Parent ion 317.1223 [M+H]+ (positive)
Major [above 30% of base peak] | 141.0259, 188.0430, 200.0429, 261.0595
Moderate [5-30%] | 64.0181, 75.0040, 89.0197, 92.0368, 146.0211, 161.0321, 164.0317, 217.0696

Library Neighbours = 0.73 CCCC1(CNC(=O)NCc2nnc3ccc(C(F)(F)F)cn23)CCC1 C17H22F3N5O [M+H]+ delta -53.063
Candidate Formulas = C14H19F2N2O2P (-0.6 ppm), C13H15F3N4O2 (+1.0 ppm), C15H21FO4S (+1.8 ppm), C16H14F2N4O (+4.6 ppm); 26 CHNOPSFCl formulas within 5 ppm
Formula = C13H15F3N4O2
Precursor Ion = C13H16F3N4O2+
Fragments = 261.0595 C9H8F3N4O2+, 217.0696 C8H8F3N4+, 200.0429 C8H5F3N3+, 188.0430 C7H5F3N3+
Neutral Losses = C4H8 (butene) to 261.0595; C5H8O2 (a Boc group, as isobutene + CO2) to 217.0696
Groups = carbamate, pyridine, trifluoromethyl
Name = tert-butyl n-{[7-(trifluoromethyl)-[1,2,4]triazolo[4,3-a]pyridin-3-yl]methyl}carbamate
Smiles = FC(F)(F)c1ccn2c(CNC(=O)OC(C)(C)C)nnc2c1
Instrument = Orbitrap ID-X, MSn scans merged into one pseudo-MS2
Collision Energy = stepped or merged NCE 20/30/40/60
